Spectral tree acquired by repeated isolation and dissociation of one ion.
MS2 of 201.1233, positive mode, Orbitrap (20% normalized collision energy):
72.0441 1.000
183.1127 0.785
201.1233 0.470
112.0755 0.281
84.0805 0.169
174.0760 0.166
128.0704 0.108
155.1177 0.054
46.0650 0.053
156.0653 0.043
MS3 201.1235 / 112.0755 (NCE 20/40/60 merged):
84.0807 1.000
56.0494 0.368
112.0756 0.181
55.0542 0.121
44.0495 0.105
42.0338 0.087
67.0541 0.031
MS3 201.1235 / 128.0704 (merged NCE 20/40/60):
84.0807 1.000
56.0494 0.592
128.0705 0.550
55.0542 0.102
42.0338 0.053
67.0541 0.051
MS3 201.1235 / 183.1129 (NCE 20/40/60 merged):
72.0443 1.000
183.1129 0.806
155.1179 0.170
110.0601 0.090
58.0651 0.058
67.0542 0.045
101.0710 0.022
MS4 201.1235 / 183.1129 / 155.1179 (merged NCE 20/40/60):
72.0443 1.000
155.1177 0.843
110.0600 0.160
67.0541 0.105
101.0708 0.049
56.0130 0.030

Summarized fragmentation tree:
C9H17N2O3+, minus C3H7NO2 gives C6H10NO+
C9H17N2O3+, minus C3H7NO gives C6H10NO2+
C9H17N2O3+, minus H2O gives C9H15N2O2+, minus CO gives C8H15N2O+
adduct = [M+H]+
formula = C9H16N2O3
smiles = CN(C)C(=O)N1CCCC(C(=O)O)C1
